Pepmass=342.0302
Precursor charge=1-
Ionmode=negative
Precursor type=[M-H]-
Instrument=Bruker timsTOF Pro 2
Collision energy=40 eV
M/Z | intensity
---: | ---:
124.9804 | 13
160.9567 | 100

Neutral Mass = 343.0378
Formula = C15H15Cl2NO4
Groups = carboxylic acid, amide, benzene ring, pyrrolidine, aryl chloride
Smiles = O=C(O)C1(C(=O)N2CCC(Oc3ccc(Cl)c(Cl)c3)C2)CC1
Name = 1-[3-(3,4-dichlorophenoxy)pyrrolidine-1-carbonyl]cyclopropane-1-carboxylic acid
